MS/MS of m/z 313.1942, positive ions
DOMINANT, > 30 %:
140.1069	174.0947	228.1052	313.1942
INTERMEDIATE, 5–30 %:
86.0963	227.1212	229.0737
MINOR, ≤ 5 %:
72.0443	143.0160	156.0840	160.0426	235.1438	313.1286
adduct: [M+H]+
formula: C16H28N2O2S
fragments: 228.1052 C11H18NO2S+; 227.1212 C11H19N2OS+; 174.0947 C8H16NOS+; 140.1069 C8H14NO+; 86.0963 C5H12N+
rdbe: 4
smiles: O=C(CCSCCC(=O)NC1CCCC1)NC1CCCC1
name: N-cyclopentyl-3-[3-(cyclopentylamino)-3-oxopropyl]sulfanylpropanamide
instrument: Orbitrap ID-X
collision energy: 20% (normalized)
